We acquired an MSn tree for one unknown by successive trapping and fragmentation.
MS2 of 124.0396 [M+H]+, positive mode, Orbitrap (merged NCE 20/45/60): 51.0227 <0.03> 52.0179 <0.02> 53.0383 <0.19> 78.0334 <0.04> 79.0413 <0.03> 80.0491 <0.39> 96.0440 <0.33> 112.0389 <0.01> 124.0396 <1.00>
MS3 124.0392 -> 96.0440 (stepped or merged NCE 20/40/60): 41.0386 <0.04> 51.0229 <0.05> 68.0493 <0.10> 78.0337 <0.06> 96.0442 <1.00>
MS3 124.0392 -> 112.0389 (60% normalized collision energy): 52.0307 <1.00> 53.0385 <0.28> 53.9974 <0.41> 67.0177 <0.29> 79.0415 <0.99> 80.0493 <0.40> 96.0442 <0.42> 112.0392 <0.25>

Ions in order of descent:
C6H6NO2+ -(CO)-> C5H6NO+
C6H6NO2+ -(C)-> C5H6NO2+
Question: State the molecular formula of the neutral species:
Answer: C6H5NO2
Question: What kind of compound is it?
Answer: Pyridinecarboxylic acids and derivatives
Question: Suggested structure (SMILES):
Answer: O=C(O)c1cccnc1
Question: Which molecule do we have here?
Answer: nicotinic acid
Question: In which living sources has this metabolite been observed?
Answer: Homo sapiens, Angelica sinensis, Pisum sativum, Euphorbia lancifolia and others
